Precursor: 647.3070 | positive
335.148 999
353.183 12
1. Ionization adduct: [2M+Na]+
2. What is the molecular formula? C17H20N4O2
3. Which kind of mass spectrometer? Bruker timsTOF Pro 2
4. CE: 60 eV
5. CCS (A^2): 256.3
